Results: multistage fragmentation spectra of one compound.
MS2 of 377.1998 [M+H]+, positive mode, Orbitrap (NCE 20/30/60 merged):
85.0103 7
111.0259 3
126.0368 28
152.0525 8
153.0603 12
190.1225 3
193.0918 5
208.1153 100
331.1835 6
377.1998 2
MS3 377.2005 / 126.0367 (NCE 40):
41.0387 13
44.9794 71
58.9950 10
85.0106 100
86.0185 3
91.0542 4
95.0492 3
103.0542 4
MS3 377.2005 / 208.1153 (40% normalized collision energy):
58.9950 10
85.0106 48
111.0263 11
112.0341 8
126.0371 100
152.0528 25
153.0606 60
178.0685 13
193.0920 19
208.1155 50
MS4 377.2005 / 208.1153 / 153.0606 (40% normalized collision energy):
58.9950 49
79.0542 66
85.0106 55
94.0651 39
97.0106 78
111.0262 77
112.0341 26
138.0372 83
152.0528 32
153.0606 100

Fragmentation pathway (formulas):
C19H29N4O2S+, minus C13H21N3O2 gives C6H8NS+
C19H29N4O2S+, minus C7H11N3O2 gives C12H18NS+, minus C4H7 gives C8H11NS+
Formula: C19H28N4O2S
Smiles: CC1(C)Cc2nc(Cn3cc(C4(O)CCOCC4)nn3)sc2C(C)(C)C1
